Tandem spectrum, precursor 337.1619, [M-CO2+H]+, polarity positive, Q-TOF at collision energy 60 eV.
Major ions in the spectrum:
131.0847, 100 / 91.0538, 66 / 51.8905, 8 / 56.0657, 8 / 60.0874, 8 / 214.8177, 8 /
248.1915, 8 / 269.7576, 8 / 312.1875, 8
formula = C18H19F3N4O2
precursor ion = C17H20F3N4+
fragments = 131.0847 C10H11+, 91.0538 C7H7+
smiles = O=C(Cn1cc(C2CC2)nn1)N1CCOC(c2cccc(C(F)(F)F)c2)C1
